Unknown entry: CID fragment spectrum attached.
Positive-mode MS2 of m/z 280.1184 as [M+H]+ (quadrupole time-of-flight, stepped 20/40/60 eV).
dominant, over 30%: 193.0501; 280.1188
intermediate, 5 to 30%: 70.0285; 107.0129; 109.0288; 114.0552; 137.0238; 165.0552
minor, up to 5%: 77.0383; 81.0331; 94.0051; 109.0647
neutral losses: C4H9NO (morpholine) to 193.0501
formula: C14H17NO5
smiles: COc1cc(C(=O)N2CCOCC2)cc2c1OCCO2
